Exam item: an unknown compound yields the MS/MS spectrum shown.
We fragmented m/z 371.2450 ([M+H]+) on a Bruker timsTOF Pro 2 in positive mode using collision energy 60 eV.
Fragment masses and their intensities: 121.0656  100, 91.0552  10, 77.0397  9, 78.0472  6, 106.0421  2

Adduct [M+H]+ -> M = 371.2450 - 1.0073 = 370.2377 Da
formula_candidates=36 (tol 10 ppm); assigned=C21H30N4O2; error=+2.3 ppm; rdbe=9
Which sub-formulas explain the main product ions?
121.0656 C8H9O+, loss of C13H22N4O; methoxybenzyl
91.0552 C7H7+, loss of C14H24N4O2; benzyl/tropylium
78.0472 C6H6+, loss of C15H25N4O2
77.0397 C6H5+, loss of C15H26N4O2; phenyl
Conclusion: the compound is C1CC(CNC(=O)c2cnn(CCC)c2)CCN1Cc1ccc(OC)cc1, formula C21H30N4O2.
